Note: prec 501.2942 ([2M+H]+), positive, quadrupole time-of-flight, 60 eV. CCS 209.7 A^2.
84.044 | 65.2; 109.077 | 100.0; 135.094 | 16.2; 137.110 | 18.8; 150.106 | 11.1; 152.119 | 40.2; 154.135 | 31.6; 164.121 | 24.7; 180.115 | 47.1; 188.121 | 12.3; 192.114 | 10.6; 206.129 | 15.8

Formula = C12H18N4O2
Smiles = c12c(cnn1C)CN(C(=O)C1(O)CNC1)CCC2
Name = 3-{1-methyl-1H,4H,5H,6H,7H,8H-pyrazolo[4,3-c]azepine-5-carbonyl}azetidin-3-ol
